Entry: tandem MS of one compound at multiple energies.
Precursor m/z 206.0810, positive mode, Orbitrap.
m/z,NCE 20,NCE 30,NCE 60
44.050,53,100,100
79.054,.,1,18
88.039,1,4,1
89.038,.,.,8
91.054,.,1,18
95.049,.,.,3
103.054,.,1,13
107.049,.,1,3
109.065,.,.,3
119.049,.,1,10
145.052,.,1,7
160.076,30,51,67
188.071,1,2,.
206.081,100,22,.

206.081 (C11H12NO3+) rules the low-energy spectrum, and 44.050 (C2H6N+) rules the high-energy one.
Q: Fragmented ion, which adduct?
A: [M+H]+
Q: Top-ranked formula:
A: C11H11NO3
Q: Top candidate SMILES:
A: CN1CC(C(=O)O)c2ccccc2C1=O
